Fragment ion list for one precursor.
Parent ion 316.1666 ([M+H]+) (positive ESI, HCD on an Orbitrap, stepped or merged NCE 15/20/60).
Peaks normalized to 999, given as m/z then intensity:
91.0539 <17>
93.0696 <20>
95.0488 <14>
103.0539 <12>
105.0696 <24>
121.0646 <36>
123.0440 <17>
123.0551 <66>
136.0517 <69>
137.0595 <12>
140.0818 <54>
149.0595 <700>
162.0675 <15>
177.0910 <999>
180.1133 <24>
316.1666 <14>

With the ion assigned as [M+H]+, the free molecule has mass 316.1666 - 1.0073 = 315.1593.
How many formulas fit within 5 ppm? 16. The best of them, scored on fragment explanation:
C14H22FN3O4 -0.4 ppm, 100%
C15H26NO4P -2.0 ppm, 93%
C8H23FN7O3P +2.9 ppm, 87%
C17H21N3O3 +3.3 ppm, 100%
C8H26N7O2PS -4.1 ppm, 87%
Tied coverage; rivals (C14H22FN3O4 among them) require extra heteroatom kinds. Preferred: C17H21N3O3, +3.3 ppm, RDBE 9.
Key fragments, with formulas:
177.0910 C11H13O2+, loss of C6H9N3O
149.0595 C9H9O2+, loss of C8H13N3O
140.0818 C6H10N3O+, loss of C11H12O2
136.0517 C8H8O2+, loss of C9H14N3O
123.0551 C6H7N2O+, loss of C11H15NO2
121.0646 C8H9O+, loss of C9H13N3O2
Solution: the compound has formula C17H21N3O3 and SMILES CCC(NC(=O)c1cnn(C)c1C)c1ccc2c(c1)OCCO2.
